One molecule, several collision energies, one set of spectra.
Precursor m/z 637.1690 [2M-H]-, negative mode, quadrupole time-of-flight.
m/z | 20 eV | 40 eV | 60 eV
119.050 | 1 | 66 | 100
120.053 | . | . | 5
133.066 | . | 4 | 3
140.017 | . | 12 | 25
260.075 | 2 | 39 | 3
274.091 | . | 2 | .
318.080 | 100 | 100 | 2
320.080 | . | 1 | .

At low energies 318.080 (C16H16NO4S-) dominates the spectrum; 119.050 (C8H7O-) does so at high energies.
{"fragments": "318.080 C16H16NO4S-, 260.075 C14H14NO2S-, 140.017 C6H6NOS-, 119.050 C8H7O-", "formula": "C16H17NO4S", "smiles": "CC(NC(=O)Cc1ccsc1)c1ccc(OCC(=O)O)cc1"}
